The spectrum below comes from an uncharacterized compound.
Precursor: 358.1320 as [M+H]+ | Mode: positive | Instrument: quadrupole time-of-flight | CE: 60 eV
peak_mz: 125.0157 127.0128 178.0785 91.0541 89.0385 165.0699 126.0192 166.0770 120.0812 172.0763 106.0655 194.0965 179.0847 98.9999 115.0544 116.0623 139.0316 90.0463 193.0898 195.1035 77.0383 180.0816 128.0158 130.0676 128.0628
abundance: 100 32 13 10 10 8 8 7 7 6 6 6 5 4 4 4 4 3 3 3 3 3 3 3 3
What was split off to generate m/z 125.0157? C12H15N3O2
Characteristic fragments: 125.0157 = chlorobenzyl, 91.0541 = benzyl/tropylium, 77.0383 = phenyl
MolecularFormula: C19H20ClN3O2
Best-matching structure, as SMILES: NCc1cccc(NC(=O)C2CC(=O)N(Cc3ccccc3Cl)C2)c1
Which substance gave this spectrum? N-[3-(aminomethyl)phenyl]-1-[(2-chlorophenyl)methyl]-5-oxopyrrolidine-3-carboxamide
